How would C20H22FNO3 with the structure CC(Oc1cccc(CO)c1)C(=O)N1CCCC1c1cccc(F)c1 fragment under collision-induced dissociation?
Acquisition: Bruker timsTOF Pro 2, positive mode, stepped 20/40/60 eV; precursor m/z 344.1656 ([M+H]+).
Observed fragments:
77.040:114 79.055:121 91.055:209 107.050:357 107.086:103 109.046:339[C7H6F+] 112.076:102[C6H10NO+] 133.065:132[C9H9O+] 135.081:241[C9H11O+] 146.053:116[C10H7F+] 147.061:260[C10H8F+] 149.077:262[C10H10F+] 164.087:833[C10H11FN+] 190.101:96 220.114:148[C13H15FNO+] 298.161:511[C19H21FNO+] 326.156:999[C20H21FNO2+] 344.167:106[C20H23FNO3+]
